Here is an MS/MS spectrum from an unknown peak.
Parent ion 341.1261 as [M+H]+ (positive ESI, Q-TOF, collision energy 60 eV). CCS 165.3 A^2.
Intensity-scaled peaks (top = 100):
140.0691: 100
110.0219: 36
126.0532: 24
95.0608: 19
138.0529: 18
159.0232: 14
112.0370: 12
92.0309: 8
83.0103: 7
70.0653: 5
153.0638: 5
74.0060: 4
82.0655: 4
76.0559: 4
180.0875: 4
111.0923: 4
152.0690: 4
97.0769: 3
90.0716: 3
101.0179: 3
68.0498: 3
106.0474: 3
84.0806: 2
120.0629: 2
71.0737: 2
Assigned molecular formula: C12H19F3N4O2S. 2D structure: Cc1nc(S(=O)(=O)N2CCCN(CC(F)(F)F)CC2)cn1C. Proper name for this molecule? 1-[(1,2-dimethyl-1H-imidazol-4-yl)sulfonyl]-4-(2,2,2-trifluoroethyl)-1,4-diazepane.
